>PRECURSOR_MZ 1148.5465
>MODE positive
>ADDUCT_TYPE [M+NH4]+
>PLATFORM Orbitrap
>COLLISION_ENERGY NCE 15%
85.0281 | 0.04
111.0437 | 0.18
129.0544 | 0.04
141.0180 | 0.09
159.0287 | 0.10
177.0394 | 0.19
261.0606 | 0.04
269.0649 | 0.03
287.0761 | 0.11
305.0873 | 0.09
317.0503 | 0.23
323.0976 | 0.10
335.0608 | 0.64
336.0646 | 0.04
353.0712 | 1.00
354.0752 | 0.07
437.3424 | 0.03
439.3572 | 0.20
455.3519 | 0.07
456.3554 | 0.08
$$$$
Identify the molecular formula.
C54H82O25
So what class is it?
Lipids and lipid-like molecules > Prenol lipids > Terpene glycosides
Which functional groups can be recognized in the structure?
carboxylic acid; alcohol; glycoside
Which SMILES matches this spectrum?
OC1C(O)C(C(=O)O)OC(OC2C(OC3CCC4(C)C(CCC5(C)C4CC=C4C6CC(C)(C(=O)O)CCC6(C)CCC45C)C3(C)C)OC(C(=O)O)C(O)C2O)C1OC1OC(C(=O)O)C(O)C(O)C1OC1OC(C)C(O)C(O)C1O
